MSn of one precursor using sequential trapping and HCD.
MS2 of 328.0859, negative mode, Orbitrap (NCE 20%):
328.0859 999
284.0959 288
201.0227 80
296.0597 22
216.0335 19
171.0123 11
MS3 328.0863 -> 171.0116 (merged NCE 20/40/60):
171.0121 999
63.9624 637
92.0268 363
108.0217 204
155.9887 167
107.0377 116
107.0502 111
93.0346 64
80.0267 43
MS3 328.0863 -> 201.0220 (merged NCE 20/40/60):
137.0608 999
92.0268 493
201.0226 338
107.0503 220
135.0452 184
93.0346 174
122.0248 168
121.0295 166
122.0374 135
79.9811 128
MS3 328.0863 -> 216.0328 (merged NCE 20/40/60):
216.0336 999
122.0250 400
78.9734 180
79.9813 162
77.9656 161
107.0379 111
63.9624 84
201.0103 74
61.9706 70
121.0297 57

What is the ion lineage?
C14H18NO6S- -(C7H11NO3)-> C7H7O3S-
C14H18NO6S- -(C6H9NO2)-> C8H9O4S-
C14H18NO6S- -(C6H8O2)-> C8H10NO4S-
1. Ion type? [M-H]-
2. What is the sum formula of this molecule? C14H19NO6S
3. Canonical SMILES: COc1ccc(S(=O)(=O)N2CCC(C(=O)O)CC2)c(OC)c1
